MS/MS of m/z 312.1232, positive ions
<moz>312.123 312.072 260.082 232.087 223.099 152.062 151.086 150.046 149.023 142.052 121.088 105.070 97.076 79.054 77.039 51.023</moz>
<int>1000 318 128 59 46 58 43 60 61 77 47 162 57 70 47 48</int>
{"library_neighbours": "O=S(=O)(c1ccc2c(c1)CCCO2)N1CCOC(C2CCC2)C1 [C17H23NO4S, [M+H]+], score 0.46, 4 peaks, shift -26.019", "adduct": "[M+H]+", "candidate_formulas": "C18H17NO4 (+0.5 ppm), C10H18F5NO4 (+1.0 ppm), C11H17N7O2S (-1.7 ppm); 20 CHNOPSFCl formulas within 5 ppm", "formula": "C18H17NO4", "fragments": "223.099 C15H13NO+; 149.023 C8H5O3+; 121.088 C8H11N+; 105.070 C8H9+; 79.054 C6H7+; 77.039 C6H5+", "rdbe": "11", "smiles": "COc1ccc2c(c1OC)C(=O)N(c1ccc(C)c(C)c1)C2=O", "instrument": "Orbitrap ID-X, MSn scans merged into one pseudo-MS2", "collision_energy": "merged NCE 20/40/60"}
